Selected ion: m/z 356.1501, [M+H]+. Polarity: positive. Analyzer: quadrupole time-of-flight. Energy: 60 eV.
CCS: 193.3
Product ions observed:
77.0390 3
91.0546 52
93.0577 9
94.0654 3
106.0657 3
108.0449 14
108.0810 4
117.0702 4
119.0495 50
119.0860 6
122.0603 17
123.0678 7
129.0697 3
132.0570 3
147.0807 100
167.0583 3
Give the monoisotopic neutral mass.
355.1420
Precursor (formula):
C20H22NO5+
Give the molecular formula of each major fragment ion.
147.0807 C10H11O+, 119.0495 C8H7O+, 91.0546 C7H7+
Fragment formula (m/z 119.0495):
C8H7O+
How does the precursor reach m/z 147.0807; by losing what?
C10H11NO4
Characteristic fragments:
91.0546 = benzyl/tropylium; 77.0390 = phenyl
Elemental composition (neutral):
C20H21NO5
Compute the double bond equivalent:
11
Substructures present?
carboxylic acid; amide; benzene ring
Tentative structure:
CN(C(=O)Cc1ccc2c(c1)CCCO2)c1ccc(OCC(=O)O)cc1
